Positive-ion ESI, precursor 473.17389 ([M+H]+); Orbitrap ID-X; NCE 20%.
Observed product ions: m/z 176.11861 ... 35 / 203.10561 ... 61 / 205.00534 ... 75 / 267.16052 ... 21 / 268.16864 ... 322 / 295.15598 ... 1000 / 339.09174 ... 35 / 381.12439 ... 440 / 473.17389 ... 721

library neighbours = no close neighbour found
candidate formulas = C27H25ClN4O2 (0.0 ppm), C16H29F5N2O6S (-0.1 ppm), C19H26ClF5N4O2 (+0.4 ppm), C25H29FN2O2S2 (+2.5 ppm), C18H34Cl2N4O4S (-2.5 ppm); 155 CHNOPSFCl formulas within 5 ppm
formula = C27H25ClN4O2
rdbe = 17
class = Benzene and substituted derivatives / Anilides
name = MK2-IN-1
smiles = O=C(c1ccc(-c2ccc(Cl)cc2)o1)N(Cc1ccccn1)c1ccc(N2CCNCC2)cc1
